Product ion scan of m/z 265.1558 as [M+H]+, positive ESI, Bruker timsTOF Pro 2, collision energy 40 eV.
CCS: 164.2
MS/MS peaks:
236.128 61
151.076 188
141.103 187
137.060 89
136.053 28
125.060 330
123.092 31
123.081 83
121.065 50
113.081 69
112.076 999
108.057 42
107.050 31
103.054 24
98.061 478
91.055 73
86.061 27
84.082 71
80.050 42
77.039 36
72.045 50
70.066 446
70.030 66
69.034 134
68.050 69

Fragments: 151.076 C9H11O2+, 125.060 C7H9O2+, 112.076 C6H10NO+, 98.061 C5H8NO+, 70.066 C4H8N+
Formula: C14H20N2O3
Smiles: COc1cccc(OCCNC(=O)C2CCNC2)c1
